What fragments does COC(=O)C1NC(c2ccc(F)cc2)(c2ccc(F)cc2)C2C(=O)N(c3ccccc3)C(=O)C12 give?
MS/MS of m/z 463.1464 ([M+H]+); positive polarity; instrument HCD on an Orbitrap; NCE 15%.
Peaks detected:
strong (>30%): 403.1254 463.1463
medium (5-30%): 135.0602 163.0552 182.0609 290.0985 299.0877 316.1142
weak (<5%): 203.0665 218.0780 282.0926 288.0830 342.0929 367.1083 435.1518
